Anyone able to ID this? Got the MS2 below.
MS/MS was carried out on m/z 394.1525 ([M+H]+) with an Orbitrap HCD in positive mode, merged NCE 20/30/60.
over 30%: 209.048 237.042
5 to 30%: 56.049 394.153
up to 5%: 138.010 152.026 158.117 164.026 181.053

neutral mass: 393.1455
precursor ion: C19H25ClN3O4+
fragments: 237.042 C11H10ClN2O2+; 209.048 C10H10ClN2O+; 56.049 C3H6N+
formula: C19H24ClN3O4
rdbe: 9
groups: ester, amide, urea, benzene ring, piperidine, aryl chloride
smiles: CCOC(=O)C1CCCN(C(=O)CN2CCN(c3cccc(Cl)c3)C2=O)C1
